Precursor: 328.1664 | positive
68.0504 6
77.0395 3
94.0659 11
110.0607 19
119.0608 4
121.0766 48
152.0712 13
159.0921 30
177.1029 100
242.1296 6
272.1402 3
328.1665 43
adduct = [M+H]+
formula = C18H21N3O3
smiles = Cc1noc(C)c1CCC(=O)N1CC(C)C(=O)Nc2ccccc21
instrument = Bruker timsTOF Pro 2
collision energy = stepped 20/40/60 eV
ccs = 168.1
